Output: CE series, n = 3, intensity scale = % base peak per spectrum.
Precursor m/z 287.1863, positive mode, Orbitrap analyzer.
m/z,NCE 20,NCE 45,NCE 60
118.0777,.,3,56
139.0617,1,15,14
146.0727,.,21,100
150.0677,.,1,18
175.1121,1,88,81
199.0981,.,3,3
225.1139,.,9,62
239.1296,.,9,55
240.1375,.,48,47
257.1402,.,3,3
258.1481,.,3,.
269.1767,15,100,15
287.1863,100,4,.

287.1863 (C16H23N4O+) is most intense at low collision energy but is overtaken by 146.0727 (C10H10O+) at high collision energy.
{"adduct": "[M+H]+", "fragments": "269.1767 C16H21N4+; 239.1296 C14H15N4+; 225.1139 C13H13N4+; 175.1121 C12H15O+; 146.0727 C10H10O+; 139.0617 C5H7N4O+; 118.0777 C9H10+", "formula": "C16H22N4O", "smiles": "CCC(C)(C)c1ccc(C(=O)Nc2nc(C)n(C)n2)cc1"}
